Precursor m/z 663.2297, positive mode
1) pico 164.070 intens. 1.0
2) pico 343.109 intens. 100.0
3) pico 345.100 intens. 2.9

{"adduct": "[2M+Na]+", "formula": "C16H20N2O3S", "smiles": "O=C(O)C1CCCN(CC(=O)N2CCSc3ccccc32)C1", "instrument": "Bruker timsTOF Pro 2", "collision_energy": "stepped 20/40/60 eV", "ccs": "249.0"}
